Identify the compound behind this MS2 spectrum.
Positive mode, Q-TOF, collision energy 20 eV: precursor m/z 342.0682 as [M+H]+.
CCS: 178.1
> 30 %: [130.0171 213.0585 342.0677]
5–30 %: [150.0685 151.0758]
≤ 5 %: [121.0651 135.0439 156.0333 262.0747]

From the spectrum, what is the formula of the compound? C14H16ClN3O3S
What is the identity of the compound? 5-chloro-N-[1-(4-methanesulfonyl-3-methoxyphenyl)ethyl]pyrimidin-2-amine
Structural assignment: c1cc(C(C)Nc2ncc(Cl)cn2)cc(OC)c1S(C)(=O)=O
